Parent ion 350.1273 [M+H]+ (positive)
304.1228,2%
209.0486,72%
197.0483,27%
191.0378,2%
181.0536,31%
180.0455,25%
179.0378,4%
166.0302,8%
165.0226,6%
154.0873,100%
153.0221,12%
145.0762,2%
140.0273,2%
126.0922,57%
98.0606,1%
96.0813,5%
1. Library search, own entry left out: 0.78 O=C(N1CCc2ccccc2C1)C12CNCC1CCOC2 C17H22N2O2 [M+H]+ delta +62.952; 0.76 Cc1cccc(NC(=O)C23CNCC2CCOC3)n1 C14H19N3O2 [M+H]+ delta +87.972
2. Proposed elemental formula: C17H20ClN3O3
3. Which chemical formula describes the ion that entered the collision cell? C17H21ClN3O3+
4. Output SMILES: O=C(O)C1C2CCC2CN1Cc1nc2cc(Cl)ccc2n1CCO
5. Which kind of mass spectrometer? Bruker timsTOF Pro 2
6. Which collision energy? 40 eV
7. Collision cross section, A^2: 180.3
